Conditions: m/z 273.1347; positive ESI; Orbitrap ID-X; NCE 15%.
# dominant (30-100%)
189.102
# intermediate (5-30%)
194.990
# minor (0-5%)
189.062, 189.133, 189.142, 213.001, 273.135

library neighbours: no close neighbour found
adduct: [M+H]+
neutral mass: 272.1273
formula: C14H16N4O2
